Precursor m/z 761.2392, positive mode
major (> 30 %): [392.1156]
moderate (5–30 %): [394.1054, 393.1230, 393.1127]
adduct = [2M+Na]+
formula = C18H19N5O2S
instrument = Bruker timsTOF Pro 2
collision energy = 20 eV
ccs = 280.7
